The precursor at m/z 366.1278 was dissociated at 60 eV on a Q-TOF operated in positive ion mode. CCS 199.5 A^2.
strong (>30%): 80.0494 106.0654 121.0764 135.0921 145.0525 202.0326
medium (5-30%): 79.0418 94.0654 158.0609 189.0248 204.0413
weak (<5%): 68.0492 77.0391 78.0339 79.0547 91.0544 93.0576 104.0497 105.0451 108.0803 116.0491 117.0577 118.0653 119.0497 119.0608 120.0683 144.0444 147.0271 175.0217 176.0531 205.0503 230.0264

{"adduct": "[M+H]+", "candidate_formulas": "C18H13F2N7 (+1.3 ppm), C20H19N3O2S (+2.0 ppm), C13H21F5NO3P (+7.1 ppm); 105 CHNOPSFCl formulas within 10 ppm", "formula": "C20H19N3O2S", "fragments": "202.0326 C11H8NOS+, 145.0525 C9H7NO+, 135.0921 C8H11N2+, 121.0764 C7H9N2+, 106.0654 C7H8N+, 94.0654 C6H8N+, 80.0494 C5H6N+, 79.0418 C5H5N+", "rdbe": "13", "smiles": "CC(c1ccncc1)N(C)C(=O)c1cnc(-c2ccc3c(c2)CCO3)s1"}
